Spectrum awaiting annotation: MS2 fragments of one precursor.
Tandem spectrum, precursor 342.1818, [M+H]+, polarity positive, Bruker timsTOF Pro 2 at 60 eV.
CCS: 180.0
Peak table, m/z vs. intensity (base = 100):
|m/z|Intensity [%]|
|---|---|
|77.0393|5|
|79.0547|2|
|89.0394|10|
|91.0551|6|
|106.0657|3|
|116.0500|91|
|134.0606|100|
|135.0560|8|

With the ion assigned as [M+H]+, the free molecule has mass 342.1818 - 1.0073 = 341.1745.
40 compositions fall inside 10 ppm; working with C19H23N3O3 (+1.7 ppm; RDBE 10).
The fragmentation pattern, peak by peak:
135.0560 C7H7N2O+, loss of C12H17NO2
134.0606 C8H8NO+, loss of C11H16N2O2
116.0500 C8H6N+, loss of C11H18N2O3
91.0551 C7H7+, loss of C12H17N3O3; benzyl/tropylium
89.0394 C7H5+, loss of C12H19N3O3
77.0393 C6H5+, loss of C13H19N3O3; phenyl
Possible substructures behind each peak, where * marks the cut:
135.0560 *C(=O)c1cc(C2CC2)n(*)n1
134.0606 *Cc1ccccc1C(N)=O
91.0551 *Cc1ccccc1*
89.0394 *Cc1ccccc1*
Conclusion: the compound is CC(C)(C)n1nc(C(=O)OCc2ccccc2C(N)=O)cc1C1CC1, formula C19H23N3O3.
